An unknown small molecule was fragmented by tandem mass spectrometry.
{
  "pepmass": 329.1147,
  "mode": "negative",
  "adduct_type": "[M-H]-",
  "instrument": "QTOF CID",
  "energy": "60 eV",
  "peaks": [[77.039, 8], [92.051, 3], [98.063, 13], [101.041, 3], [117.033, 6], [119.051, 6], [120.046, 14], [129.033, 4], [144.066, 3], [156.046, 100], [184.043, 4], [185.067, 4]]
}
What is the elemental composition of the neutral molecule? C17H18N2O5. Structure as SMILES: O=C(O)CC1CN(C(=O)Cc2coc(-c3ccccc3)n2)CCO1.
